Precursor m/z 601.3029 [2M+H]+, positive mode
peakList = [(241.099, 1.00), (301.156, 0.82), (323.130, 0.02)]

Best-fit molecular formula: C17H20N2O3
What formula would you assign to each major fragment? 301.156 C17H21N2O3+; 241.099 C14H13N2O2+
What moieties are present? amide; benzene ring; pyridine
Compound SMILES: n1cc(C(=O)NCc2ccc(COC(C)C)cc2)ccc1O
Which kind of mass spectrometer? Bruker timsTOF Pro 2
Collision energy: 20 eV
Collision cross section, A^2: 244.7
